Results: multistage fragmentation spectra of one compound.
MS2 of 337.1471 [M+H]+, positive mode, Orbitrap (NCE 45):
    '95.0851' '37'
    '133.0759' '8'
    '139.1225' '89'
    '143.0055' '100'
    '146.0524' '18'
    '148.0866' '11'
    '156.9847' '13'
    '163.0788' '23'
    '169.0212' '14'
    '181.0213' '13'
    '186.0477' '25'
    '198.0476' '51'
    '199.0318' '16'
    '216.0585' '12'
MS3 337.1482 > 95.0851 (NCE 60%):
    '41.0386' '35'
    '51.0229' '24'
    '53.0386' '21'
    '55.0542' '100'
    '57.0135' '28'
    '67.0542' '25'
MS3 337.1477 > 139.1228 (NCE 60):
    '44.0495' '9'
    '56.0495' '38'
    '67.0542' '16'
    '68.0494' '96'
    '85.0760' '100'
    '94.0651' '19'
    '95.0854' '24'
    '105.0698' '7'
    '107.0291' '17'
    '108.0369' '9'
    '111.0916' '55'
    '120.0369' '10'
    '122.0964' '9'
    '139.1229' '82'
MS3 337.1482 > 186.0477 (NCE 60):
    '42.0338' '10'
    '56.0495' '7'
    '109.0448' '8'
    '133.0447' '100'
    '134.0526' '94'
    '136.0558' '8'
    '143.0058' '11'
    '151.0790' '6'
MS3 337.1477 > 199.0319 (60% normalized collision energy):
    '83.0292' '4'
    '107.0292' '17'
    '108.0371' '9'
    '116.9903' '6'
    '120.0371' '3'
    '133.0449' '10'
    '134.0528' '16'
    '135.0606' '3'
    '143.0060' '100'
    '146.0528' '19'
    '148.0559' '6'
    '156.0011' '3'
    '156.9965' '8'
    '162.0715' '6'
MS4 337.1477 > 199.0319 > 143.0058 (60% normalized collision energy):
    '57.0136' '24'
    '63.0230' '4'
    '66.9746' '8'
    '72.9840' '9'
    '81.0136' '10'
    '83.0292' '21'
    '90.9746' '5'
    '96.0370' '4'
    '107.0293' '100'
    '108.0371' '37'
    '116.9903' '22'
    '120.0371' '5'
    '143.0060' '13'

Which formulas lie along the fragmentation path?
C18H23ClFN2O+ -(C11H12ClFN2O)-> C7H11+
C18H23ClFN2O+ -(C10H8ClFO)-> C8H15N2+
C18H23ClFN2O+ -(C9H13NO)-> C9H10ClFN+
C18H23ClFN2O+ -(C8H14N2)-> C10H9ClFO+ -(C3H4O)-> C7H5ClF+
What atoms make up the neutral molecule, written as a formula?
C18H22ClFN2O
Structural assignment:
O1CCC(NC2CCC(C)(C#N)CC2)C1c1ccc(Cl)c(F)c1
Compound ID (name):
rac-4-{[(2R,3S)-2-(4-chloro-3-fluorophenyl)oxolan-3-yl]amino}-1-methylcyclohexane-1-carbonitrile
